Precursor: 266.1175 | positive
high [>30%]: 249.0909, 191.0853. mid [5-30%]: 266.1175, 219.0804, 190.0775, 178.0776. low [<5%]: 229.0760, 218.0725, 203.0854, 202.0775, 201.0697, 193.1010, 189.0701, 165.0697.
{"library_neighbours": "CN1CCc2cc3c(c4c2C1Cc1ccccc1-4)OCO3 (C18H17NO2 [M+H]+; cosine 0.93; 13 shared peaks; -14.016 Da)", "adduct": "[M+H]+", "neutral_mass": "265.1103", "formula": "C17H15NO2", "fragments": "249.0909 C17H13O2+, 219.0804 C16H11O+, 191.0853 C15H11+, 190.0775 C15H10+, 178.0776 C14H10+", "class": "Aporphines", "name": "Anonaine", "smiles": "c1ccc2c(c1)CC1NCCc3cc4c(c-2c31)OCO4", "reported_from": "Annona muricata, Annona glabra, Annona cherimola and 41 more", "instrument": "Orbitrap ID-X", "collision_energy": "merged NCE 15/20/60"}
